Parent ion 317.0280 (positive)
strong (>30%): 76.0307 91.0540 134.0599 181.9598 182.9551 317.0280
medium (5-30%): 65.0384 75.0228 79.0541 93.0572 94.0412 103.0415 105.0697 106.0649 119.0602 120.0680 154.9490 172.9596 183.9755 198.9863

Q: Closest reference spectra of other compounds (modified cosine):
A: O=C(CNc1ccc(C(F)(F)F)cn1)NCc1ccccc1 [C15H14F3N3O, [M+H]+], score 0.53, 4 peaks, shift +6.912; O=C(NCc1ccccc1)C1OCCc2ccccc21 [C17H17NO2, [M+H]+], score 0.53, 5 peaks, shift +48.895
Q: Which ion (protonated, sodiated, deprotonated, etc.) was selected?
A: [M+H]+
Q: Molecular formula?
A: C15H13BrN2O
Q: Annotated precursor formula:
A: C15H14BrN2O+
Q: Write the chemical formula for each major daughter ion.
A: 198.9863 C7H8BrN2+; 181.9598 C7H5BrN+; 134.0599 C8H8NO+; 120.0680 C7H8N2+; 106.0649 C7H8N+; 91.0540 C7H7+; 76.0307 C6H4+; 75.0228 C6H3+
Q: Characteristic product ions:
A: 91.0540 = benzyl/tropylium
Q: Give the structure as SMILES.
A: O=C(Cc1ccccc1)NN=Cc1ccc(Br)cc1
Q: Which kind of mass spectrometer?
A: Orbitrap ID-X, MSn scans merged into one pseudo-MS2
Q: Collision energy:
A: stepped or merged NCE 20/30/40/60
